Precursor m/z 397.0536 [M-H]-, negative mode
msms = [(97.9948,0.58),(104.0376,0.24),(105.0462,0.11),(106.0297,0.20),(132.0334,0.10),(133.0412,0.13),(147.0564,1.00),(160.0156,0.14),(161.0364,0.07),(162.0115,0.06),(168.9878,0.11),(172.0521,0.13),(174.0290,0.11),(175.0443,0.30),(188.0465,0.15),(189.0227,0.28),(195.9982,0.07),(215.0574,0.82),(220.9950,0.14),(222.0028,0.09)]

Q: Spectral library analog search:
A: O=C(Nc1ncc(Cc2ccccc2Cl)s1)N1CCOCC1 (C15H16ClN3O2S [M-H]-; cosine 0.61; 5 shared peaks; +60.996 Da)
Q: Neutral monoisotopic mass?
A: 398.0604
Q: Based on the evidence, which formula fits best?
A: C19H15ClN4O2S
Q: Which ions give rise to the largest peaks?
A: 220.9950 C10H6ClN2S-, 188.0465 C9H6N3O2-, 172.0521 C9H6N3O-, 147.0564 C8H7N2O-, 133.0412 C7H5N2O-, 105.0462 C6H5N2-, 104.0376 C6H4N2-, 97.9948 C3H2N2S-
Q: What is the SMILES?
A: o1nc(C)c2c(C(=O)Nc3ncc(Cc4cccc(Cl)c4)s3)cc(C)nc12
Q: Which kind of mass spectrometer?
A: Bruker timsTOF Pro 2
Q: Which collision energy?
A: 60 eV
Q: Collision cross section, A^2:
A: 199.9
